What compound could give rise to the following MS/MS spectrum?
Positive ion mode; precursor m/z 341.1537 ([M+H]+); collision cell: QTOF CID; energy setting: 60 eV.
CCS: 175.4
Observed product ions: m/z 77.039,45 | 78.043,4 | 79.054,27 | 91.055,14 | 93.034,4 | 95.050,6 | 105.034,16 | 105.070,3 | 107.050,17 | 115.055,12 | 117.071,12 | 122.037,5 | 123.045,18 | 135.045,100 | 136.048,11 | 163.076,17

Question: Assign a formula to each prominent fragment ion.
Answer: 163.076 C10H11O2+; 135.045 C8H7O2+; 123.045 C7H7O2+; 107.050 C7H7O+; 105.034 C7H5O+; 91.055 C7H7+; 79.054 C6H7+; 77.039 C6H5+
Question: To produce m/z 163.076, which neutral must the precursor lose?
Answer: C6H14N2O2S
Question: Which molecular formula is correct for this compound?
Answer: C16H24N2O4S
Question: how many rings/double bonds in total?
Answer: 6
Question: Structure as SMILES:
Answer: CS(=O)(=O)N1CCCC(NCc2cccc3c2OCCCO3)C1
